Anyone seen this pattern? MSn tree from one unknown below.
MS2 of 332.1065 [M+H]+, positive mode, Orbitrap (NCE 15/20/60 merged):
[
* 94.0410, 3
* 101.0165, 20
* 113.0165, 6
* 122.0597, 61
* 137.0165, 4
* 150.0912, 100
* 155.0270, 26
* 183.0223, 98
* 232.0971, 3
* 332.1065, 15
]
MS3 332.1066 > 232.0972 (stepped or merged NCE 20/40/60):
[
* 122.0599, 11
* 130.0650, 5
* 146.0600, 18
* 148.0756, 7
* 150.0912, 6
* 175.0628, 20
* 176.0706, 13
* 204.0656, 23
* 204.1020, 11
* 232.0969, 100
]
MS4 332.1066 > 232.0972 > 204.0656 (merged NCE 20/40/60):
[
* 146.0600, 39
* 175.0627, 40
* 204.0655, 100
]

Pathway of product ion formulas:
C16H18N3O3S+ -(C3H4N2S)-> C13H14NO3+ -(C2H4)-> C11H10NO3+
1. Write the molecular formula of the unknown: C16H17N3O3S
2. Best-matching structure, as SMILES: CCOc1ccc(N2CC(C(=O)Nc3nccs3)CC2=O)cc1
3. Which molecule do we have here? 1-(4-ethoxyphenyl)-5-oxo-N-(1,3-thiazol-2-yl)pyrrolidine-3-carboxamide
